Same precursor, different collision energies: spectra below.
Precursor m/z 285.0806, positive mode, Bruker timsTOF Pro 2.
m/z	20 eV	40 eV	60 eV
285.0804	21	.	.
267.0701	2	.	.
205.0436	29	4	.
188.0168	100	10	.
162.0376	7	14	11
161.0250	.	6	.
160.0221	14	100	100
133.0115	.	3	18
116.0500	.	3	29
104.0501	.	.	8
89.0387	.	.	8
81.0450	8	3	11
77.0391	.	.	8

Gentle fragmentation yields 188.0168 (C10H6NOS+) as the main ion, while stronger fragmentation makes 160.0221 (C9H6NS+) the main ion.
Adduct: [M+H]+. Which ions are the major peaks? 205.0436 C10H9N2OS+; 188.0168 C10H6NOS+; 162.0376 C9H8NS+; 160.0221 C9H6NS+; 81.0450 C4H5N2+. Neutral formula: C14H12N4OS. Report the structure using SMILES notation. O=C(NCc1cc[nH]n1)c1cnc(-c2ccccc2)s1.
